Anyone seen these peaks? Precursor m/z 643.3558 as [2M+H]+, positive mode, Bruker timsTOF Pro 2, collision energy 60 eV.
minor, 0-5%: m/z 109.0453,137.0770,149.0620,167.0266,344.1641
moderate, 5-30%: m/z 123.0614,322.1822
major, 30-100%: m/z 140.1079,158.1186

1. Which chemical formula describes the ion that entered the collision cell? C36H49F2N2O6+
2. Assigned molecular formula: C18H24FNO3
3. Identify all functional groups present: carboxylic acid, amide, benzene ring, piperidine, aryl fluoride
4. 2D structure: CC(CC(=O)N1CCCCC1CCC(=O)O)c1cccc(F)c1
5. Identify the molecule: 3-{1-[3-(3-fluorophenyl)butanoyl]piperidin-2-yl}propanoic acid
